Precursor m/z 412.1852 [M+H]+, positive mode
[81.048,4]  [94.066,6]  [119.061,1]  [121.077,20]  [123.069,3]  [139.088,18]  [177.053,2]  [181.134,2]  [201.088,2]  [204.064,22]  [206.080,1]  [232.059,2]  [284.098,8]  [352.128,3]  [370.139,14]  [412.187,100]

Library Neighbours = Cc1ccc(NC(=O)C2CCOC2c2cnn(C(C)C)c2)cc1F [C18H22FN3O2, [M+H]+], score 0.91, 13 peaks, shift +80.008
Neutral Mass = 411.1770
Formula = C20H24F3N3O3
Smiles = c1cc(NC(=O)C2CCOC2c2cnn(C(C)C)c2)cc(C)c1OCC(F)(F)F
Name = (2S,3S)-N-[3-methyl-4-(2,2,2-trifluoroethoxy)phenyl]-2-[1-(propan-2-yl)-1H-pyrazol-4-yl]oxolane-3-carboxamide
Instrument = Bruker timsTOF Pro 2
Collision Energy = stepped 20/40/60 eV
Ccs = 209.1
